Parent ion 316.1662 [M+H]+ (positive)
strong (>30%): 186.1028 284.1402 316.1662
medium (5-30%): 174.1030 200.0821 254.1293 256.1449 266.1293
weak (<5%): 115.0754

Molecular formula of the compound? C17H21N3O3
Give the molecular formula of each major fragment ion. 284.1402 C16H18N3O2+, 256.1449 C15H18N3O+, 254.1293 C15H16N3O+, 186.1028 C11H12N3+, 174.1030 C10H12N3+
Please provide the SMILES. COC1(C(=O)Nc2cc(C)n(-c3ccccc3)n2)CCOCC1
Which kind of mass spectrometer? Orbitrap ID-X
Which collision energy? NCE 20%
